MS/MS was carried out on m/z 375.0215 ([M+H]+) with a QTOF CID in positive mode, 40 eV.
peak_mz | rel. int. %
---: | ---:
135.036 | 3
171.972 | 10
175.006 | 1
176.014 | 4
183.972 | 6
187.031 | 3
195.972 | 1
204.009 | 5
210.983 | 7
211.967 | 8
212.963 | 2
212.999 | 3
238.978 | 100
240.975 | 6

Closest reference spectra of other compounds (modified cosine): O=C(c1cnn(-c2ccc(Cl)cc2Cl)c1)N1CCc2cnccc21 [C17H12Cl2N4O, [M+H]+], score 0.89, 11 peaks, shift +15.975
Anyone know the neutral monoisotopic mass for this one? 374.0137
Determine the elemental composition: C17H9Cl2FN4O
Which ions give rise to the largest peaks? 238.978 C10H5Cl2N2O+, 212.999 C9H7Cl2N2+
Functional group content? amide; nitrile; benzene ring; pyrazole; aryl fluoride; aryl chloride
SMILES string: N#Cc1cc(F)ccc1NC(=O)c1cnn(-c2ccc(Cl)cc2Cl)c1
